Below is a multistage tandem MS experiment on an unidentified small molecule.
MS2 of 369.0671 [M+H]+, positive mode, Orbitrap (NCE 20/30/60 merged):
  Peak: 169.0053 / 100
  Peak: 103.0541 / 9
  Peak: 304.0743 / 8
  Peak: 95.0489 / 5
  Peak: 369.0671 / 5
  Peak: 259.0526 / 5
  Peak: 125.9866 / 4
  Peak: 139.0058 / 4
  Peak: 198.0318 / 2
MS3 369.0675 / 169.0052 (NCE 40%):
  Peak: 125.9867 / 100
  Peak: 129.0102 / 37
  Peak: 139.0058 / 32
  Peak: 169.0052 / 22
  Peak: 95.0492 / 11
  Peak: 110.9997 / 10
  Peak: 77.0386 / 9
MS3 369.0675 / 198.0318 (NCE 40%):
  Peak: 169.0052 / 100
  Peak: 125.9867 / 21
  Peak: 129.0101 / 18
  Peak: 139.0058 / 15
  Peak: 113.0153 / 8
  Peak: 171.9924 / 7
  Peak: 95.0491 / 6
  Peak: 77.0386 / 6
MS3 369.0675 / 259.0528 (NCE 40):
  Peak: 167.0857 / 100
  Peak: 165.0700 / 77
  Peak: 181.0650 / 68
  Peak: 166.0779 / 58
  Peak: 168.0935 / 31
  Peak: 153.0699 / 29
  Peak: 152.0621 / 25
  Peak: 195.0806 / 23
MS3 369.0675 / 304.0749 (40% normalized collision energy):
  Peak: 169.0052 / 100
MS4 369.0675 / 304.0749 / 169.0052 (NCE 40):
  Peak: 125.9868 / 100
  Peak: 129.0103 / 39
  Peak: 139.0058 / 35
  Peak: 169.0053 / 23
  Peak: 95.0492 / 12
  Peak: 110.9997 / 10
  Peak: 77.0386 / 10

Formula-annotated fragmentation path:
C16H18ClN2O4S+, minus C8H12N2O2S gives C8H6ClO2+
C16H18ClN2O4S+, minus C7H9NO2S gives C9H9ClNO2+
1. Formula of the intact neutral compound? C16H17ClN2O4S
2. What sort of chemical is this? Benzenesulfonamides
3. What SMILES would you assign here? COc1ccc(Cl)cc1C(=O)NCCc1ccc(S(N)(=O)=O)cc1
